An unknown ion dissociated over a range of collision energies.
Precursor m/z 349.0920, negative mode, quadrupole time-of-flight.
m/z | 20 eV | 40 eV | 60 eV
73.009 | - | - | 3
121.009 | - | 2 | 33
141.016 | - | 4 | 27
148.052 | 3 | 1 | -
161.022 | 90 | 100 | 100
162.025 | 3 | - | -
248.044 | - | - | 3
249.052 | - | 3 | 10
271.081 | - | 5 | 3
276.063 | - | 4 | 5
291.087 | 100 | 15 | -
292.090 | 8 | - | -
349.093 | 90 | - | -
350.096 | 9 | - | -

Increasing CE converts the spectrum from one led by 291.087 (C14H10F3N4-) to one led by 161.022 (C7H4F3O-).
{"adduct": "[M-H]-", "fragments": "291.087 C14H10F3N4-; 161.022 C7H4F3O-; 141.016 C7H3F2O-; 121.009 C7H2FO-", "formula": "C16H13F3N4O2", "name": "N-{3-methyl-1H-pyrazolo[3,4-b]pyridin-5-yl}-2-[4-(trifluoromethyl)phenoxy]acetamide", "smiles": "FC(F)(F)c1ccc(OCC(=O)Nc2cnc3[nH]nc(C)c3c2)cc1"}
